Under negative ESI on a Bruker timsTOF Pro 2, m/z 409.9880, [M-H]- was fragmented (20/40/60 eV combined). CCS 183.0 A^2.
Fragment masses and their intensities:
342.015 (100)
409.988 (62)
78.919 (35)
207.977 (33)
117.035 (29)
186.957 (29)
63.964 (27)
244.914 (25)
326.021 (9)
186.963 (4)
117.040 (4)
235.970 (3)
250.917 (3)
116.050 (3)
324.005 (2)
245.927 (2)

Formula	C17H15BrFNO3S
Groups	sulfonamide, benzene ring, furan, aryl fluoride, aryl bromide
Smiles	CC(NS(=O)(=O)Cc1ccc(Br)cc1F)c1cc2ccccc2o1
